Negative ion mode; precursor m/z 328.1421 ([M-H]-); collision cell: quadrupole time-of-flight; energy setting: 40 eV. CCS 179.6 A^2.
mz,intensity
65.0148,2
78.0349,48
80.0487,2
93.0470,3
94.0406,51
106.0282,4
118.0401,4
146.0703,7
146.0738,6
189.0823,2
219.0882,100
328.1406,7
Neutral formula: C16H19N5O3
Precursor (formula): C16H18N5O3-
Fragment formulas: 219.0882 C10H11N4O2-, 146.0738 C8H8N3-, 106.0282 C6H4NO-, 94.0406 C4H4N3-, 78.0349 C5H4N-
Propose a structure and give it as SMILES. COc1ncccc1C(=O)NC1CCOCC1Nc1ccncn1
